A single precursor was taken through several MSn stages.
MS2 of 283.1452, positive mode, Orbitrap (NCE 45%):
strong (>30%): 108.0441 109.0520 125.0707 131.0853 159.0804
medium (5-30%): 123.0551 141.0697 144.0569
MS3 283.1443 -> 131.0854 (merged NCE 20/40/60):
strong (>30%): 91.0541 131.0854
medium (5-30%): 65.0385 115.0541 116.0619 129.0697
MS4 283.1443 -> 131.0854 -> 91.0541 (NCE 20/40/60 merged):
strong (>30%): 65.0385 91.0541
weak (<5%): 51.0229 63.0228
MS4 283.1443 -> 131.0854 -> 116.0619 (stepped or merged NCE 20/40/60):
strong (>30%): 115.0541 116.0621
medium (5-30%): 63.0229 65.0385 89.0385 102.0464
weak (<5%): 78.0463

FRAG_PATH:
C17H19N2O2+ -(C7H8N2O2)-> C10H11+ -(C3H4)-> C7H7+
C17H19N2O2+ -(C7H8N2O2)-> C10H11+ -(CH3)-> C9H8+
{"adduct": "[M+H]+", "formula": "C17H18N2O2", "smiles": "CC1(c2ccccc2)CC1C(=O)NCc1cncc(O)c1"}
